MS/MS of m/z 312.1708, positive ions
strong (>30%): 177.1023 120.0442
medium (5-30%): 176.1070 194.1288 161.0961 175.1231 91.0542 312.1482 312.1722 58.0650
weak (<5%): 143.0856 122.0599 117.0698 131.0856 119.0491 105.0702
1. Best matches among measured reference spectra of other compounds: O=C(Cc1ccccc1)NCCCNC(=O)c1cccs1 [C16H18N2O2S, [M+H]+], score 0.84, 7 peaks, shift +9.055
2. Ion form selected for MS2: [M+H]+
3. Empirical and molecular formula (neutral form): C18H21N3O2
4. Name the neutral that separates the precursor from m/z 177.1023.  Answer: C8H9NO
5. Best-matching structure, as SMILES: Cc1ccc(C(=O)NCCCNC(=O)Cc2ccccc2)cn1
6. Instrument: Orbitrap ID-X
7. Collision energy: NCE 30%
